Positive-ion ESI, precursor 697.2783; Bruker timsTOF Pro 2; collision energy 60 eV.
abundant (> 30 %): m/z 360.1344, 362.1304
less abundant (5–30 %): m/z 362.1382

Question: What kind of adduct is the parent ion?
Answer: [2M+Na]+
Question: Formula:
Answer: C18H24ClNO3
Question: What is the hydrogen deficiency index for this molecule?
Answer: 7
